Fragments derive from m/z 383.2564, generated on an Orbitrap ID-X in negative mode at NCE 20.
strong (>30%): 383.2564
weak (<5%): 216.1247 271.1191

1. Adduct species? [M-H]-
2. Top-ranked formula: C21H32N6O
3. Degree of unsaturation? 9
4. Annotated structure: CC(C)CN1CCCC(C(=O)NCC(Nc2ncnn3cccc23)C2CC2)C1
